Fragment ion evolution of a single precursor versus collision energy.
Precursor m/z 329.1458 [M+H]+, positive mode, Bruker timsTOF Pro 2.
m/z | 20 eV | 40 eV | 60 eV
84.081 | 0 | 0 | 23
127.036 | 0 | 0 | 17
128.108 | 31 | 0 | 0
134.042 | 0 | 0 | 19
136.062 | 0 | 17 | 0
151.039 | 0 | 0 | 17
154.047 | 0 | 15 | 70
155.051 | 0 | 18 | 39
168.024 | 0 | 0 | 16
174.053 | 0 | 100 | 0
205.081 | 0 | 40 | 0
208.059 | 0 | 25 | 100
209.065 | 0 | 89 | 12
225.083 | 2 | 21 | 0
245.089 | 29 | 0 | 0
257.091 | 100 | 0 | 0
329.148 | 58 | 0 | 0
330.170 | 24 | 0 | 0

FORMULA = C16H19F3N2O2
SMILES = O=C1C(NC2CCOCC2)CCN1c1ccccc1C(F)(F)F
